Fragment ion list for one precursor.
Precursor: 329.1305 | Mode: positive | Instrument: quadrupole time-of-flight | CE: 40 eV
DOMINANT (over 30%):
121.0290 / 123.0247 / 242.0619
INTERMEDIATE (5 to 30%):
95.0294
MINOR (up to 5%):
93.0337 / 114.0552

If [M+H]+ is correct, the neutral compound is 329.1305 - 1.0073 = 328.1232 Da.
61 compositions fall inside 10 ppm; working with C18H17FN2O3 (+2.8 ppm; RDBE 11).
Interpreting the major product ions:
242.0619 C14H9FNO2+, loss of morpholine (C4H9NO)
123.0247 C7H4FO+, loss of C11H14N2O2
95.0294 C6H4F+, loss of C12H14N2O3
Matched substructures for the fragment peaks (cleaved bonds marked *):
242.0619 *C(=O)c1ccc(NC(=O)c2cccc(F)c2)cc1
123.0247 *C(=O)c1cccc(F)c1
95.0294 *c1cccc(F)c1
The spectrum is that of 3-fluoro-N-[4-(morpholine-4-carbonyl)phenyl]benzamide, C18H17FN2O3, SMILES O=C(Nc1ccc(C(=O)N2CCOCC2)cc1)c1cccc(F)c1.
